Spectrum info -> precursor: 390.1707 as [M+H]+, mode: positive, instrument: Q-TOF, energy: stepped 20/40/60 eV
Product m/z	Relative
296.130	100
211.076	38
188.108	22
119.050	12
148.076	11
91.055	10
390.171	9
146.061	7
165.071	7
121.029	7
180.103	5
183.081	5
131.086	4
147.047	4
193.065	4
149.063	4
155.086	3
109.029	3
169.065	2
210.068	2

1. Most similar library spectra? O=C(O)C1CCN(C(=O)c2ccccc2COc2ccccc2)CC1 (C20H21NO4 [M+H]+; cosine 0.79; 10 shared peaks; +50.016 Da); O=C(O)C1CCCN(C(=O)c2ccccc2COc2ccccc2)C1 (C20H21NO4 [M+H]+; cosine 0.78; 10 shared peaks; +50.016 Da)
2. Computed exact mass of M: 389.1627
3. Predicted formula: C24H23NO4
4. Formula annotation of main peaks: 296.130 C18H18NO3+; 211.076 C14H11O2+; 188.108 C12H14NO+; 148.076 C9H10NO+; 119.050 C8H7O+
5. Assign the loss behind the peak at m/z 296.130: C6H6O
6. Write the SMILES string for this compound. CN(CC1COc2ccccc2O1)C(=O)c1ccccc1COc1ccccc1
